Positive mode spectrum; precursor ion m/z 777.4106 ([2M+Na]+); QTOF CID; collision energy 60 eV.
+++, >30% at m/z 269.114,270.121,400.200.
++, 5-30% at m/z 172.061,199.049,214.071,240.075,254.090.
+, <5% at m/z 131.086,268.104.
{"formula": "C23H27N3O2", "groups": "amide; tertiary amine; benzene ring", "smiles": "c1cc(NC(C)=O)cc(NC(=O)CN(C2CC2)C2CCCc3ccccc32)c1"}
